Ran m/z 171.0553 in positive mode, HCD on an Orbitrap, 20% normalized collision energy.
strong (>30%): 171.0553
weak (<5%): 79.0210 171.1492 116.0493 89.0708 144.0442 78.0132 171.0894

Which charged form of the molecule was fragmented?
[M+H-H2O]+
Formula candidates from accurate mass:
C10H8N2O2 (+0.1 ppm), C7H12ClF3 (+3.3 ppm), C5H9ClN6 (+4.6 ppm), C5H11F3N2S (-4.9 ppm)
Molecular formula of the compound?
C10H8N2O2
